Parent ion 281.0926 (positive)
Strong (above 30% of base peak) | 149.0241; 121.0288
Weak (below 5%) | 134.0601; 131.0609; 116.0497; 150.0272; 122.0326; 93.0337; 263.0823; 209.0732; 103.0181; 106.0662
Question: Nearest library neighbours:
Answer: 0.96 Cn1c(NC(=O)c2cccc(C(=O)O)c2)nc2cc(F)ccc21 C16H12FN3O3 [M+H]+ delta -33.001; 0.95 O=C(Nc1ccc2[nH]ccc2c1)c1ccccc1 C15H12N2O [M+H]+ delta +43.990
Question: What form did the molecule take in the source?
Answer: [M+H]+
Question: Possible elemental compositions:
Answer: C16H12N2O3 (+1.9 ppm), C8H16F4N2O2S (-5.5 ppm), C10H13N6O2P (+5.6 ppm), C9H9FN8O2 (+7.4 ppm), C11H18F2N2S2 (-9.4 ppm); 35 CHNOPSFCl formulas within 10 ppm
Question: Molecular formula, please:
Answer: C16H12N2O3
Question: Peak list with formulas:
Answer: 149.0241 C8H5O3+, 131.0609 C8H7N2+, 121.0288 C7H5O2+
Question: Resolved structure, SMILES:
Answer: c1(C(=O)O)cccc(C(=O)Nc2ccc3[nH]ccc3c2)c1
Question: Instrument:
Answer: Bruker timsTOF Pro 2
Question: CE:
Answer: 40 eV
Question: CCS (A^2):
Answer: 168.1
